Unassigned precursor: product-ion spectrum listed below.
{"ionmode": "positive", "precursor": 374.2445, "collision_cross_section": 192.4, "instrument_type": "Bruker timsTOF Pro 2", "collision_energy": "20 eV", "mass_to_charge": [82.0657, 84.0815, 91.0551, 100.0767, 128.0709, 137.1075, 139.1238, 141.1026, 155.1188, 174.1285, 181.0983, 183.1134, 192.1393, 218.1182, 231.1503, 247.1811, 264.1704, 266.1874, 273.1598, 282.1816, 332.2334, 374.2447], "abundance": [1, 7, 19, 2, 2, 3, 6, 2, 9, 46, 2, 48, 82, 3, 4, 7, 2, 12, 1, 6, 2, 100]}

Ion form [M+H]+; neutral M computed as 374.2445 - 1.0073 = 373.2372.
Searched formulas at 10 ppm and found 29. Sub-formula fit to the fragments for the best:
C14H31N9OS 0.0 ppm, 98%
C21H31N3O3 +1.8 ppm, 100%
C15H32N7O2P +4.6 ppm, 98%
Tie-break: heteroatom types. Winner C21H31N3O3 (+1.8 ppm, RDBE 8); runner-up C14H31N9OS needs more element kinds.
Assigned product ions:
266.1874 C14H24N3O2+, loss of C7H8O
192.1393 C12H18NO+, loss of C9H14N2O2
183.1134 C9H15N2O2+, loss of C12H17NO
174.1285 C12H16N+, loss of C9H16N2O3
91.0551 C7H7+, loss of C14H25N3O3; benzyl/tropylium
Output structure CC(=O)N1CCC(CNC(=O)N2CCC(OCc3ccccc3)CC2)CC1, formula C21H31N3O3.
